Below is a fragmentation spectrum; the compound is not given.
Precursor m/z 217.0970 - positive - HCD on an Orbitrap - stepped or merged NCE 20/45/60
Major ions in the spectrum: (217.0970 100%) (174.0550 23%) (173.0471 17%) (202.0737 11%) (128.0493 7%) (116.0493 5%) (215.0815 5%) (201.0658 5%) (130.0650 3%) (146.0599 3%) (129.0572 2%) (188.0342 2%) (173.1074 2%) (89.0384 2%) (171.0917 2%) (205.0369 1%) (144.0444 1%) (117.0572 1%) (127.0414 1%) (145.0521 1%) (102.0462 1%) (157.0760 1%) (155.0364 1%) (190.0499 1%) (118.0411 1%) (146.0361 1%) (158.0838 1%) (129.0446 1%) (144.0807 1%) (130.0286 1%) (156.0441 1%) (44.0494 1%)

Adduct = [M+H]+
Formula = C12H12N2O2
Smiles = n1c(N(C)C)cc(C(=O)O)c2ccccc12
Name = 2-(dimethylamino)quinoline-4-carboxylic acid
